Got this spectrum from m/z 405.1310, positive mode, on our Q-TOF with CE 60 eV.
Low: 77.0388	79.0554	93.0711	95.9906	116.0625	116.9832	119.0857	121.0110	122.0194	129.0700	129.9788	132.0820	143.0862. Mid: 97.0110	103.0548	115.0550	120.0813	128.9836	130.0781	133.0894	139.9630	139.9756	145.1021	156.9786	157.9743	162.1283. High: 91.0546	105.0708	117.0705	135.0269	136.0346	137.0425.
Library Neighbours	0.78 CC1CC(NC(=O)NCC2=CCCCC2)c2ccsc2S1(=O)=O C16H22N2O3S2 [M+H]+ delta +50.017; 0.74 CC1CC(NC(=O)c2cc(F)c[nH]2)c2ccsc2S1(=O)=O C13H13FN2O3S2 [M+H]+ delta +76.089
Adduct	[M+H]+
Candidate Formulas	C18H24ClF2N2O2P (+1.3 ppm), C9H22Cl2F4N8O (+1.9 ppm), C20H24N2O3S2 (+2.2 ppm), C15H28ClF2N2O2PS (-7.0 ppm); 185 CHNOPSFCl formulas within 10 ppm
Formula	C20H24N2O3S2
Smiles	Cc1ccccc1C1(CNC(=O)NC2CC(C)S(=O)(=O)c3sccc32)CC1
